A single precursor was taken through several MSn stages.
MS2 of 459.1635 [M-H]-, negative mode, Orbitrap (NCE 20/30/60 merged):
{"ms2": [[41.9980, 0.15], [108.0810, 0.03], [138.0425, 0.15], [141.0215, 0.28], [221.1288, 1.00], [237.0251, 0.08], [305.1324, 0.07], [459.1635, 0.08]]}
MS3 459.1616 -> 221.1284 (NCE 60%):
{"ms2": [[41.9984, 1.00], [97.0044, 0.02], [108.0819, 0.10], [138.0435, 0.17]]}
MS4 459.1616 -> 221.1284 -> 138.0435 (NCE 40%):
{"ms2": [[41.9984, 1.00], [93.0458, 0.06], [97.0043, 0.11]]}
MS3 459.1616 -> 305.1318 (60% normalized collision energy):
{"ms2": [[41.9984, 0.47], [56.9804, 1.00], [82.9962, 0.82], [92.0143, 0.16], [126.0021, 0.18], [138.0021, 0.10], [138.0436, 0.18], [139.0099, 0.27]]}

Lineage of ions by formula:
C23H28ClN4O2S- -(C11H11ClN2S)-> C12H17N2O2- -(C6H11)-> C6H6N2O2-
1. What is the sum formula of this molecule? C23H29ClN4O2S
2. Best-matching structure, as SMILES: Cc1ncc(Cl)cc1NCc1ccc(C(=O)NC(CC2CCCC2)C(=O)NC2CC2)s1
